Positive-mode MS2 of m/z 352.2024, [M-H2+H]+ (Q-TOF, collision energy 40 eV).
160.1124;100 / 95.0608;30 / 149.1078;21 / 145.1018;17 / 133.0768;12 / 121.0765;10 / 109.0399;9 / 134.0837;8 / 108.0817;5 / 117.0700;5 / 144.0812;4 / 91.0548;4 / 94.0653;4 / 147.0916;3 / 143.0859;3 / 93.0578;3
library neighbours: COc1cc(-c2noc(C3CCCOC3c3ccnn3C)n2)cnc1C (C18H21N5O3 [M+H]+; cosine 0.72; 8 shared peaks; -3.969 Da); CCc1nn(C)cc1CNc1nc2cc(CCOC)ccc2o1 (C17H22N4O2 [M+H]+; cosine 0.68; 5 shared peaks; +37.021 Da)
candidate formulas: C21H27N3O2 (+1.3 ppm), C13H31N5O4S (+3.1 ppm), C17H33ClFNO3 (-7.2 ppm); 31 CHNOPSFCl formulas within 10 ppm
formula: C21H27N3O2
fragments: 160.1124 C11H14N+, 149.1078 C9H13N2+, 145.1018 C11H13+, 134.0837 C8H10N2+, 133.0768 C8H9N2+, 121.0765 C7H9N2+, 109.0399 C5H5N2O+, 95.0608 C5H7N2+
smiles: Cn1cc(C2OCCCC2C(=O)N2Cc3ccccc3C(C)(C)C2)cn1
